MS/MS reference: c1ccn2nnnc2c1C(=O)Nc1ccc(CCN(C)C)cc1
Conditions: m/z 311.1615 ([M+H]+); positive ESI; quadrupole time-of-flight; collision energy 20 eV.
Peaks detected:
Intense | 164.132 238.098
Moderate | 120.081 146.061 191.119 212.083 283.156 311.162
Faint | 210.103
